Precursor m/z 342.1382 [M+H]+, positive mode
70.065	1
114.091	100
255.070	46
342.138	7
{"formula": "C17H19N5OS", "precursor_ion": "C17H20N5OS+", "rdbe": "11", "groups": "tertiary amine; thioether; benzene ring; morpholine; pyrimidine", "smiles": "c1ccc(-c2cc(SCCN3CCOCC3)n3ncnc3n2)cc1", "name": "4-)2-)(5-Phenyl-)1,2,4(triazolo)1,5-a(pyrimidin-7-yl)sulfanyl(ethyl(morpholine", "instrument": "Orbitrap ID-X", "collision_energy": "NCE 30%"}
